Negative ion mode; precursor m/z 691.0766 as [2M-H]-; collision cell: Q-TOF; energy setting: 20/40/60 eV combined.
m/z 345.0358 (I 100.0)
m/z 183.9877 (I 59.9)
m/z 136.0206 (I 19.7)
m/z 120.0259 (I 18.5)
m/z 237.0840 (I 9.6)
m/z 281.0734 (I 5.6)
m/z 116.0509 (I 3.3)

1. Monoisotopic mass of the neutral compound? 346.0424
2. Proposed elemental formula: C16H11FN2O4S
3. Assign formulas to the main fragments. 183.9877 C7H3FNO2S-, 120.0259 C7H3FN-, 116.0509 C8H6N-
4. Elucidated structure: N#Cc1ccc(S(=O)(=O)N2c3ccccc3CC2C(=O)O)cc1F
5. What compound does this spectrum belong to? 1-(4-cyano-3-fluorobenzenesulfonyl)-2,3-dihydro-1H-indole-2-carboxylic acid
